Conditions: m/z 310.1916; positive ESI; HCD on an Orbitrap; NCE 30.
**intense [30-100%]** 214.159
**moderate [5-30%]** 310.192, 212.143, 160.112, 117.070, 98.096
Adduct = [M+H]+
Formula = C19H23N3O
Fragments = 214.159 C15H20N+; 160.112 C11H14N+; 117.070 C9H9+
Rdbe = 10
Groups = tertiary amine; benzene ring; piperidine; pyrimidine
Smiles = c1cnc(OCC2CCCN(C3Cc4ccccc4C3)C2)nc1
